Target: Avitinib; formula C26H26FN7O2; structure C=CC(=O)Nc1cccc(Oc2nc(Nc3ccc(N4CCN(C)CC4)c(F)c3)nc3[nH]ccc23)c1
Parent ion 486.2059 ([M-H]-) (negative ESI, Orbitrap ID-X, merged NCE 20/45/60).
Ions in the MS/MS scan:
120.045 ; intensité 55 C7H6NO-
130.028 ; intensité 440
131.036 ; intensité 76 C6H3N4-
162.056 ; intensité 65 C9H8NO2-
251.093 ; intensité 33 C14H11N4O-
323.141 ; intensité 999 C17H16FN6-
486.204 ; intensité 925 C26H25FN7O2-
